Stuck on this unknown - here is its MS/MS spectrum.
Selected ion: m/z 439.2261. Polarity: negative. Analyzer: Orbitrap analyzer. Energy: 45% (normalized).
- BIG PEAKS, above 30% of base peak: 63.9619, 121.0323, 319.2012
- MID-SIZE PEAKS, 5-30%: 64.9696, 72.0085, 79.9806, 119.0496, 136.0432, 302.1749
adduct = [M-H]-
formula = C22H36N2O5S
smiles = CCCCS(=O)(=O)NC(Cc1ccc(OCCCCC2CCNCC2)cc1)C(=O)O
name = tirofiban
